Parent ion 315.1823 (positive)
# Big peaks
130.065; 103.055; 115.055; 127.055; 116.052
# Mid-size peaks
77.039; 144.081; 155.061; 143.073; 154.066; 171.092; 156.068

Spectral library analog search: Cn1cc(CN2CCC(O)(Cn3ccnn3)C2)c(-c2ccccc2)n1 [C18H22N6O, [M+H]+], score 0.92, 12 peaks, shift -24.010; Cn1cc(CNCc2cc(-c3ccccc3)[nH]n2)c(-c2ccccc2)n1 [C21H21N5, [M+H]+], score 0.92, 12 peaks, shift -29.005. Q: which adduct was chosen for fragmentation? [M+H]+. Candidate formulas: C10H22N10S (+0.2 ppm), C17H22N4O2 (+2.4 ppm), C17H30OS2 (+3.9 ppm); 28 CHNOPSFCl formulas within 10 ppm. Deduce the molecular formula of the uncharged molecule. C17H22N4O2. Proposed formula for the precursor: C17H23N4O2+. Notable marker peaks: 77.039 = phenyl. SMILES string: CN1CCOC(C(=O)NCc2cn(C)nc2-c2ccccc2)C1. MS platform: Bruker timsTOF Pro 2. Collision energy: 60 eV. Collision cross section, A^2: 174.8.
